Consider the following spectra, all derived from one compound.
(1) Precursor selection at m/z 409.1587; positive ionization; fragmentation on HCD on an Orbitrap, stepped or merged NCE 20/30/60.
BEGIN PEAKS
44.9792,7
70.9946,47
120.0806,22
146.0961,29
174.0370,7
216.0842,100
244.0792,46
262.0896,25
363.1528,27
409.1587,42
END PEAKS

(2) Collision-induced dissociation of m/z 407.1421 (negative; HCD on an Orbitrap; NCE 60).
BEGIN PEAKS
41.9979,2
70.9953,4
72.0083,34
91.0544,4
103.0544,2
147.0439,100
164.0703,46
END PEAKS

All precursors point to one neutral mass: 408.1514 from 409.1587 as [M+H]+; 408.1494 from 407.1421 as [M-H]-.
FORMULA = C23H24N2O3S
FRAGMENTS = from the [M+H]+ precursor, 363.1528 C22H23N2OS+, 244.0792 C14H14NOS+, 216.0842 C13H14NS+, 146.0961 C10H12N+, 120.0806 C8H10N+
SMILES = OC(=O)C(Cc1ccccc1)NC(=O)Cc1csc(-c2ccc(C(C)C)cc2)n1
